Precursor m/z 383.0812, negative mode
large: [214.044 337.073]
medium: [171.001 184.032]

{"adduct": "[M+HCOO]-", "neutral_mass": "338.0833", "candidate_formulas": "C11H21F3O4S2 (-1.0 ppm), C16H16ClFN2O3 (-1.0 ppm), C10H21Cl2FN2O5 (+5.4 ppm), C11H12FN8O2P (+7.4 ppm), C11H16F2N4O4S (-9.0 ppm); 106 CHNOPSFCl formulas within 10 ppm", "formula": "C16H16ClFN2O3", "fragments": "337.073 C16H15ClFN2O3-; 214.044 C10H10ClFNO-; 184.032 C9H8ClFN-; 171.001 C8H5ClFO-", "neutral_losses": "CH2O2 (formic acid from the adduct) to 337.073", "groups": "urea; benzene ring; morpholine; furan; aryl fluoride; aryl chloride", "name": "2-(3-chloro-4-fluorophenyl)-N-[(furan-2-yl)methyl]morpholine-4-carboxamide", "smiles": "O=C(NCc1ccco1)N1CCOC(c2ccc(F)c(Cl)c2)C1", "instrument": "Bruker timsTOF Pro 2", "collision_energy": "20/40 eV combined", "ccs": "188.4"}
